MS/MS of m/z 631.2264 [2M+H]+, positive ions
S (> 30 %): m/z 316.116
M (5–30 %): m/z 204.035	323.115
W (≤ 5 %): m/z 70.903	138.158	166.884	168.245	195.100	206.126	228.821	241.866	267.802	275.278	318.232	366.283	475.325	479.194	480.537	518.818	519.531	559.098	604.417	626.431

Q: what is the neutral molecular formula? C15H16F3NO3
Note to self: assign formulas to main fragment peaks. 316.116 C15H17F3NO3+
Give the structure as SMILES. O=C(c1cccc(OCC(F)(F)F)c1)N1CC2(CCOC2)C1
MS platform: Bruker timsTOF Pro 2
Which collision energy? 40 eV
Collision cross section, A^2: 241.1
